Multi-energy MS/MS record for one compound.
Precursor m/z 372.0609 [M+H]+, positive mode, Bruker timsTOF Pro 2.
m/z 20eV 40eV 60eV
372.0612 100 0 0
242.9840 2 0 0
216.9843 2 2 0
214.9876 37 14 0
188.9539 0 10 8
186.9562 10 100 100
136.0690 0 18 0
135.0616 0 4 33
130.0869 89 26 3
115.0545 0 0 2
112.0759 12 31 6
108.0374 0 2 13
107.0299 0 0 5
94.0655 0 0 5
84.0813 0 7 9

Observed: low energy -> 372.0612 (C16H20BrFNO3+) base peak; high energy -> 186.9562 (C7H5BrF+) base peak.
FORMULA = C16H19BrFNO3
SMILES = CC(Cc1ccc(F)c(Br)c1)C(=O)N1CCC(C(=O)O)CC1
